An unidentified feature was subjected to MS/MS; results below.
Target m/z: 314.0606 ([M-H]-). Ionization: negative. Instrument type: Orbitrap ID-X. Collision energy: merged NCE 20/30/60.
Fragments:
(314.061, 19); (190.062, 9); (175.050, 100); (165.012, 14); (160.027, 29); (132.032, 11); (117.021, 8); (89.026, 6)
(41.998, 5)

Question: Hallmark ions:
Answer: 41.998 = cyanate
Question: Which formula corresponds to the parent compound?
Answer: C15H13N3O3S
Question: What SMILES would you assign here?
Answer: COc1ccccc1C(=O)Nc1nnc(Cc2cccs2)o1
